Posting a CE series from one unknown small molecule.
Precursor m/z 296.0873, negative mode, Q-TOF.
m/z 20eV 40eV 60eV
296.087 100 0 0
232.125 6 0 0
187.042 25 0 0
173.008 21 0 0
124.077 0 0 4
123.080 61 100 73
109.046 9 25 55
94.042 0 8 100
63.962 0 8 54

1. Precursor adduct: [M-H]-
2. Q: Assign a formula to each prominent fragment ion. 187.042 C6H9N3O2S-; 173.008 C7H6FO2S-; 109.046 C7H6F-; 63.962 O2S-
3. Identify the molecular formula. C13H16FN3O2S
4. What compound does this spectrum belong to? 1-(3-fluorophenyl)-N-(5-propyl-1H-pyrazol-3-yl)methanesulfonamide
5. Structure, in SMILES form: C(C)Cc1cc(NS(=O)(=O)Cc2cccc(F)c2)n[nH]1
